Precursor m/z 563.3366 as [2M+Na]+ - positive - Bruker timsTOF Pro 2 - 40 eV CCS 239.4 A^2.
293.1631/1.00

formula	C17H22N2O
precursor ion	C34H44N4NaO2+
